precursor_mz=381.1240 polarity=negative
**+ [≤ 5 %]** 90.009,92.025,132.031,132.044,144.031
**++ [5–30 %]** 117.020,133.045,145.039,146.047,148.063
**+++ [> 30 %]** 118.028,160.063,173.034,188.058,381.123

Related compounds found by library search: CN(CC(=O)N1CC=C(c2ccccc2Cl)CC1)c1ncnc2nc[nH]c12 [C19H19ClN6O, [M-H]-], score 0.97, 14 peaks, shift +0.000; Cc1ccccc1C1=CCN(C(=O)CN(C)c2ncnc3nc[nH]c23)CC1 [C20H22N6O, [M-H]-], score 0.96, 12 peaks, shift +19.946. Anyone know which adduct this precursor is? [M+HCOO]-. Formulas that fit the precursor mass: C12H18F2N4O5 (+3.8 ppm), C20H17FN2O2 (-4.8 ppm), C11H22F2O9 (+7.8 ppm), C11H21F4N2O3P (+9.5 ppm); 63 CHNOPSFCl formulas within 10 ppm. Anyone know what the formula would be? C20H17FN2O2. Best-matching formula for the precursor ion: C21H18FN2O4-. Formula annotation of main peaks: 188.058 C10H8N2O2-; 133.045 C9H6F-. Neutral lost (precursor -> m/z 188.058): C11H10FO2. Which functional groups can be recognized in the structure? amide, benzene ring, pyridine, aryl fluoride. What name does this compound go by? 4-(8-fluoro-1-methyl-1,2,3,4-tetrahydroisoquinoline-2-carbonyl)-1,2-dihydroisoquinolin-1-one. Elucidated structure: CC1c2c(F)cccc2CCN1C(=O)c1c[nH]c(=O)c2ccccc12. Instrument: Bruker timsTOF Pro 2. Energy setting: stepped 20/40/60 eV. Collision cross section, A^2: 201.1.
